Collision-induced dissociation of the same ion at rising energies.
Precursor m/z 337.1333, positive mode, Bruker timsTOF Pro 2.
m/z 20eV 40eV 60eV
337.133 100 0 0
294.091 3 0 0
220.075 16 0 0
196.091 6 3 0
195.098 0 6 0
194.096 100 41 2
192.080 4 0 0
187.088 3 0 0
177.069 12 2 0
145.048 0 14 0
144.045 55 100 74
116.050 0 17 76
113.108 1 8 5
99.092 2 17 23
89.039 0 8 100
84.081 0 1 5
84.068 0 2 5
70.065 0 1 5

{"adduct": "[M+H]+", "fragments": "220.075 C7H14N3O3S+, 177.069 C6H13N2O2S+, 144.045 C9H6NO+, 116.050 C8H6N+, 99.092 C5H11N2+", "formula": "C15H20N4O3S", "name": "2-[4-(1H-indole-2-carbonyl)piperazin-1-yl]ethane-1-sulfonamide", "smiles": "NS(=O)(=O)CCN1CCN(C(=O)c2cc3ccccc3[nH]2)CC1"}
